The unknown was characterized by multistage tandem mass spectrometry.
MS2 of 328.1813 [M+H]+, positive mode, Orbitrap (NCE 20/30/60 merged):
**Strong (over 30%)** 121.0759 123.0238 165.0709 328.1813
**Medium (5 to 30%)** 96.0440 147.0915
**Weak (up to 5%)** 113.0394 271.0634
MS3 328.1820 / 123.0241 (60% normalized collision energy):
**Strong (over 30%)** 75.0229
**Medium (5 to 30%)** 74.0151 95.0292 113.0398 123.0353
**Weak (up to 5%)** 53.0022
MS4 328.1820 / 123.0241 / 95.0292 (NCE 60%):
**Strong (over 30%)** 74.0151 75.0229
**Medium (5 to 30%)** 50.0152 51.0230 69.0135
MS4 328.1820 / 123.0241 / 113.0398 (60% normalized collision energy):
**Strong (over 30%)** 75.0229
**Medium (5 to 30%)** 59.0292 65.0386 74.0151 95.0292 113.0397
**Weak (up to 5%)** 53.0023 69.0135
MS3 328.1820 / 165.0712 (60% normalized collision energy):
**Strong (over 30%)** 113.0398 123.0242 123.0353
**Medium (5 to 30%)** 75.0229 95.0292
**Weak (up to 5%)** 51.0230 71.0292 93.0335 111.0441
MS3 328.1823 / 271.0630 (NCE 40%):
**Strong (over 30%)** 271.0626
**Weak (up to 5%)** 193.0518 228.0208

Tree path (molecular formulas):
C19H23FN3O+, minus C12H19N3 gives C7H4FO+, minus CO gives C6H4F+
C19H23FN3O+, minus C9H13N3 gives C10H10FO+
Which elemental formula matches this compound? C19H22FN3O
Structure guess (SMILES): O=C(CCCN1CCN(c2ccccn2)CC1)c1ccc(F)cc1
Assigned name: Azaperone
